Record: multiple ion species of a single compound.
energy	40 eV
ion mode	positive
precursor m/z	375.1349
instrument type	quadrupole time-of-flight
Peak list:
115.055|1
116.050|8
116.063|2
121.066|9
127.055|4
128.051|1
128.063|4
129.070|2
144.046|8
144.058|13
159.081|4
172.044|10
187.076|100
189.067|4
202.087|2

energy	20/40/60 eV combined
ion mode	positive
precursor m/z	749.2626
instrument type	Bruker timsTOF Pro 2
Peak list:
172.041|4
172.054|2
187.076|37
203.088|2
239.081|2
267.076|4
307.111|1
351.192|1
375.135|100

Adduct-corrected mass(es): 374.1276 from 375.1349 as [M+H]+; 374.1277 from 749.2626 as [2M+H]+.
FORMULA	C22H18N2O4
FRAGMENTS	from the [2M+H]+ precursor, 375.135 C22H19N2O4+, 267.076 C15H11N2O3+, 187.076 C12H11O2+
SMILES	COc1ccc(C(NC(=O)c2cc(O)nc3ccccc23)c2ccco2)cc1
